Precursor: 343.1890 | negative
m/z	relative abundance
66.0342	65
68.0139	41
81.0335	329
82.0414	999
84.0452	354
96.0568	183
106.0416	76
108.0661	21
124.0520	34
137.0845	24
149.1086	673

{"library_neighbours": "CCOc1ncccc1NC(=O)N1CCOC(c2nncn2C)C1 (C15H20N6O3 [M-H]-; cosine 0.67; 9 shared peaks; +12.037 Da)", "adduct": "[M-H]-", "formula": "C17H24N6O2", "fragments": "149.1086 C9H13N2-; 124.0520 C5H6N3O-; 106.0416 C5H4N3-; 96.0568 C4H6N3-; 84.0452 C4H6NO-; 82.0414 C3H4N3-; 68.0139 C3H2NO-; 66.0342 C4H4N-", "smiles": "Cn1cnnc1C1CN(C(=O)Nc2ccc(C(C)(C)C)nc2)CCO1", "instrument": "Bruker timsTOF Pro 2", "collision_energy": "60 eV", "ccs": "193.8"}
